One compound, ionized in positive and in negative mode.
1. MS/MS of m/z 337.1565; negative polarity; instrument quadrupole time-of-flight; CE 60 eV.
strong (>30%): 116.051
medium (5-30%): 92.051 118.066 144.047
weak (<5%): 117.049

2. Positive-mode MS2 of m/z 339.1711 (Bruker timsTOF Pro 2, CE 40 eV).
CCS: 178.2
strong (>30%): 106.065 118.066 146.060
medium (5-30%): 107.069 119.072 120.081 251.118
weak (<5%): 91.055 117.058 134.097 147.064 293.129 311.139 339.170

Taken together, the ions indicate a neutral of 338.1638 from 337.1565 as [M-H]-, 338.1638 from 339.1711 as [M+H]+.
FORMULA: C20H22N2O3
FRAGMENTS: from the [M-H]- precursor, 144.047 C9H6NO-; 118.066 C8H8N-; 116.051 C8H6N-; 92.051 C6H6N-
SMILES: CCOC(=O)CCc1ccc(NC(=O)C2CC2c2cccnc2)cc1
